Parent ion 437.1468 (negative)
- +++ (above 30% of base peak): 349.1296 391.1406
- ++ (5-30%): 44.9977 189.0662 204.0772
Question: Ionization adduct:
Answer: [M+HCOO]-
Question: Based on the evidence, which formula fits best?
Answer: C21H20N4O4
Question: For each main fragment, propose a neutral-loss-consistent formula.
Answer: 391.1406 C21H19N4O4-, 349.1296 C19H17N4O3-, 204.0772 C10H10N3O2-
Question: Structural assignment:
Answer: c1cccc(OC)c1NC(=O)Cc1noc(C2Cc3ccccc3N2C(C)=O)n1
Question: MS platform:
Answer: Orbitrap ID-X
Question: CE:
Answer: NCE 20
